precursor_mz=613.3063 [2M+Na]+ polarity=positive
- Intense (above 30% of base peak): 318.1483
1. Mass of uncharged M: 295.1584
2. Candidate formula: C16H22FNO3
3. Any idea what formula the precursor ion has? C32H44F2N2NaO6+
4. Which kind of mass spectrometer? Bruker timsTOF Pro 2
5. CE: 20/40/60 eV combined
6. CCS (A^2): 243.1
